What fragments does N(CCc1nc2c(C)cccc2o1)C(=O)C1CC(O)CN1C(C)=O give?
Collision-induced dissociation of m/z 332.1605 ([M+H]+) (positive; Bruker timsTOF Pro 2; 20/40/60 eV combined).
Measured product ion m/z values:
major (>30%):
86.0602	160.0766	128.0711	332.1605
moderate (5-30%):
156.0662	68.0495	155.0820	314.1504	107.0496	79.0543
minor (<5%):
173.0922	77.0385
